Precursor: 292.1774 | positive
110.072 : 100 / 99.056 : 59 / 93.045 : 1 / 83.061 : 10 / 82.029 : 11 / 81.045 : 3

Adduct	[M+H]+
Formula	C14H21N5O2
Fragments	110.072 C5H8N3+; 99.056 C4H7N2O+; 83.061 C4H7N2+; 82.029 C4H4NO+; 81.045 C4H5N2+
Groups	amide, pyrazole
Smiles	Cc1cc(NC(=O)C(C)Nc2cnn(C(C)(C)C)c2)on1
Name	2-[(1-tert-butyl-1H-pyrazol-4-yl)amino]-N-(3-methyl-1,2-oxazol-5-yl)propanamide
Instrument	Bruker timsTOF Pro 2
Collision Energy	40 eV
Ccs	171.1
